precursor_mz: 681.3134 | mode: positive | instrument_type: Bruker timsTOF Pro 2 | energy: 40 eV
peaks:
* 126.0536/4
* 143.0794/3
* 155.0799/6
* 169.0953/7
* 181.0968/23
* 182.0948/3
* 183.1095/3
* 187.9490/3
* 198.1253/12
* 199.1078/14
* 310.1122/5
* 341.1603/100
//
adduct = [2M+H]+
neutral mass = 340.1535
formula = C18H20N4O3
precursor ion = C36H41N8O6+
smiles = CNC(=O)C1CC(=O)N(C2CN(C(=O)Cc3cccc(C#N)c3)C2)C1
